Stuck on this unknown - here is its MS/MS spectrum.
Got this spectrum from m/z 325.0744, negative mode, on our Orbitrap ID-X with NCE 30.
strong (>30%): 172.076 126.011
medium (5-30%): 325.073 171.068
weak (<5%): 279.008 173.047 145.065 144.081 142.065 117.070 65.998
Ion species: [M-H]-. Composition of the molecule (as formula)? C18H15ClN2O2. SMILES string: Cc1ccc(-c2cc(CC(=O)Nc3ccc(Cl)cc3)no2)cc1.
